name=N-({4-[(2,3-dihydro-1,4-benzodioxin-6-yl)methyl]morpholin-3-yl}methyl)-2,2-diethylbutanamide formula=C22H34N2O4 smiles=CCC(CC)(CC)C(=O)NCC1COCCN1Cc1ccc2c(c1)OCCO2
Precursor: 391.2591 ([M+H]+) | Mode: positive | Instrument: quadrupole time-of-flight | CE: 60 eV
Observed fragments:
- dominant [30-100%]: 149.060 [C9H9O2+]
- intermediate [5-30%]: 77.039 [C6H5+], 91.055 [C7H7+], 105.034 [C7H5O+], 121.065 [C8H9O+], 123.044 [C7H7O2+]
- minor [0-5%]: 93.070 [C7H9+], 103.055 [C8H7+], 131.050 [C9H7O+]
Ion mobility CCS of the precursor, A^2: 196.9
